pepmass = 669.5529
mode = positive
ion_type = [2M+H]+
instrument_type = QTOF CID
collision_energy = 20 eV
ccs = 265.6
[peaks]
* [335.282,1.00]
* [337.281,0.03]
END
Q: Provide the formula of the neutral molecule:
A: C19H34N4O
